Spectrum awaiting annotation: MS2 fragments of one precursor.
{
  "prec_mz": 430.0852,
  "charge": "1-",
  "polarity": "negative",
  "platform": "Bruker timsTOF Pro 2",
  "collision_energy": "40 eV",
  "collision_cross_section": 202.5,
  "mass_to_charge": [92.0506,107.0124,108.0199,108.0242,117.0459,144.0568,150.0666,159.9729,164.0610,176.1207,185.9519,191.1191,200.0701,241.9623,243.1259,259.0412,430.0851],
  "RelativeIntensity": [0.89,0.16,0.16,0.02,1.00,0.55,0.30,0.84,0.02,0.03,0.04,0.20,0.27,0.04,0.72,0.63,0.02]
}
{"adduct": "[M-H]-", "neutral_mass": "431.0916", "precursor_ion": "C20H18Cl2N5O2-", "fragments": "259.0412 C11H13Cl2N2O-; 243.1259 C13H15N4O-; 191.1191 C11H15N2O-; 185.9519 C7H2Cl2NO-; 159.9729 C6H4Cl2N-; 150.0666 C7H8N3O-; 144.0568 C8H6N3-; 92.0506 C6H6N-", "formula": "C20H19Cl2N5O2", "rdbe": "13", "groups": "amide; benzene ring; aryl chloride", "smiles": "n1(-c2ccccc2)ncc(C(=O)N(CCC)CC(=O)Nc2cc(Cl)ccc2Cl)n1"}
